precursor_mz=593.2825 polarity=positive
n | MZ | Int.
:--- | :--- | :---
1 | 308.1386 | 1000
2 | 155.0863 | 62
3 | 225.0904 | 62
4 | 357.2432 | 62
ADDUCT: [2M+Na]+
FORMULA: C16H19N3O2
SMILES: Cc1ccc(OC(C)C(=O)N2CCc3[nH]ncc3C2)cc1
INSTRUMENT: Bruker timsTOF Pro 2
COLLISION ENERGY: 60 eV
CCS: 242.1
